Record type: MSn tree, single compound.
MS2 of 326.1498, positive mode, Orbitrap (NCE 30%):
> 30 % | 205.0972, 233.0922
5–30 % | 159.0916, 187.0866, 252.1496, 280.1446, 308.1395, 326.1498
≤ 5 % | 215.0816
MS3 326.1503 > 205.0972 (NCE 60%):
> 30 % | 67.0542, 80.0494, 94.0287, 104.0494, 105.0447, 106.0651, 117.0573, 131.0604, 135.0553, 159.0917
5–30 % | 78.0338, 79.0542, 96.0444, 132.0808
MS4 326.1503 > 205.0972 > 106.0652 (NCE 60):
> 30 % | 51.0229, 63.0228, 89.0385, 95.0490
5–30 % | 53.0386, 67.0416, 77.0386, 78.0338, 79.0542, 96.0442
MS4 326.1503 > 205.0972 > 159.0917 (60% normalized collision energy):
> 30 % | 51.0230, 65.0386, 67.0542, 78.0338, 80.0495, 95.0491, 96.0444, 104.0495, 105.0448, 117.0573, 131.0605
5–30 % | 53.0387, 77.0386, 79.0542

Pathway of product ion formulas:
C18H20N3O3+ -(C7H7NO)-> C11H13N2O2+ -(C4H5NO2)-> C7H8N+
C18H20N3O3+ -(C7H7NO)-> C11H13N2O2+ -(CH2O2)-> C10H11N2+
- Ionization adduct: [M+H]+
- Provide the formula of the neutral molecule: C18H19N3O3
- Best-matching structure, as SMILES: O=C(O)c1cccc(N2CCCC(C(=O)Nc3ccccc3)C2)n1
